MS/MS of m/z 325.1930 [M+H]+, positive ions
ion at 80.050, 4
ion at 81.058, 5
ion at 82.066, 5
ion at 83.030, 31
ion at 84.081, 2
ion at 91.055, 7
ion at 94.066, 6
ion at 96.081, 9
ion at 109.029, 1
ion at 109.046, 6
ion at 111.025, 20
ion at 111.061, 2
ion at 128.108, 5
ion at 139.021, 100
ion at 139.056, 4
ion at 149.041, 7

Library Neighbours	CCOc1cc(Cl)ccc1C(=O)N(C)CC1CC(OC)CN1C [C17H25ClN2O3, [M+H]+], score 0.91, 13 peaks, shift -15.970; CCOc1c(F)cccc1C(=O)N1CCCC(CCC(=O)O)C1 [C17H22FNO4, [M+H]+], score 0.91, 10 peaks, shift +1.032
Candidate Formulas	C14H26F2N2O4 (-1.0 ppm), C17H25FN2O3 (+2.5 ppm), C17H28N2O2S (-4.4 ppm), C15H25ClN6 (+8.6 ppm), C22H25FO (-9.9 ppm); 27 CHNOPSFCl formulas within 10 ppm
Formula	C17H25FN2O3
Fragments	139.021 C7H4FO2+, 111.025 C6H4FO+, 83.030 C5H4F+
Smiles	CCOc1c(F)cccc1C(=O)N(C)CC1CC(OC)CN1C
Instrument	Bruker timsTOF Pro 2
Collision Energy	60 eV
Ccs	172.3
